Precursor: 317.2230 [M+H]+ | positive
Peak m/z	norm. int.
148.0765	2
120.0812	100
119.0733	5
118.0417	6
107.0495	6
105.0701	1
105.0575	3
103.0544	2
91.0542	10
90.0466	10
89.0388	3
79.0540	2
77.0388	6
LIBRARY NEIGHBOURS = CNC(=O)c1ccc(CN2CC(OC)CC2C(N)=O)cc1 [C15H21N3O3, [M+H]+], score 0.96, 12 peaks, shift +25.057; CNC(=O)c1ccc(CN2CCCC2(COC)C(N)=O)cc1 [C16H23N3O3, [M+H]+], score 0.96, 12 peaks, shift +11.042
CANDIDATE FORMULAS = C19H28N2O2 (+2.0 ppm), C16H32N2O2S (-8.6 ppm), C17H27F3N2 (+9.8 ppm); 12 CHNOPSFCl formulas within 10 ppm
FORMULA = C19H28N2O2
PRECURSOR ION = C19H29N2O2+
DIAGNOSTIC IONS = 91.0542 = benzyl/tropylium, 77.0388 = phenyl
SMILES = CNC(=O)c1ccc(CN(C)C(=O)CC2CCCC(C)C2)cc1
INSTRUMENT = Bruker timsTOF Pro 2
COLLISION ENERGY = 60 eV
CCS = 186.2
